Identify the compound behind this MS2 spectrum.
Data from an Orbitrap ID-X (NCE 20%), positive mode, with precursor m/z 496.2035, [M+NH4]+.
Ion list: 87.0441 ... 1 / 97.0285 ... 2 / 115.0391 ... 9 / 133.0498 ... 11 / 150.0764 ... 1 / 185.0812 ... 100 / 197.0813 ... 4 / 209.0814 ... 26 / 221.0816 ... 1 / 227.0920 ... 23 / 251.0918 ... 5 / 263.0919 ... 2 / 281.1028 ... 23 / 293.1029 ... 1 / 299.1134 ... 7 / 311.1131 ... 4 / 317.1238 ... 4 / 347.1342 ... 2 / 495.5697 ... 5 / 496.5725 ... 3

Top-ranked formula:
C20H30O13
Which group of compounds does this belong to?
Carbohydrates and carbohydrate conjugates
What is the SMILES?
COc1cc(OC2OC(COC3OCC(O)C(O)C3O)C(O)C(O)C2O)cc(OC)c1OC
